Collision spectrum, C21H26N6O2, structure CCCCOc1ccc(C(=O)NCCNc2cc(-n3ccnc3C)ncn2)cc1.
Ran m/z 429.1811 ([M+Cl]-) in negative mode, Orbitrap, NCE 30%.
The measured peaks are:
393.2047 = 999, 174.0779 = 236, 140.0461 = 137
